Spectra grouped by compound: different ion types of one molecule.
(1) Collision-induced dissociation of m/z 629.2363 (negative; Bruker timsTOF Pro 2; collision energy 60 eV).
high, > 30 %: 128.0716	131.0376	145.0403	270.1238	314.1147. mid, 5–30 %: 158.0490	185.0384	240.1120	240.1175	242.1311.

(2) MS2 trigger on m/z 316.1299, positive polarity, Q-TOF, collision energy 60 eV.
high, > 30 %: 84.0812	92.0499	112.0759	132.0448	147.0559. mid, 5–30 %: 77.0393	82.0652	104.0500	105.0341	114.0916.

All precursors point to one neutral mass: 315.1218 from 629.2363 as [2M-H]-; 315.1226 from 316.1299 as [M+H]+.
Molecular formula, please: C16H17N3O4
Fragment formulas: from the [M+H]+ precursor, 147.0559 C8H7N2O+; 132.0448 C8H6NO+; 112.0759 C6H10NO+; 92.0499 C6H6N+; 84.0812 C5H10N+
Suggested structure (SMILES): O=C(O)C1CCCCN1C(=O)Cn1ncc(=O)c2ccccc21
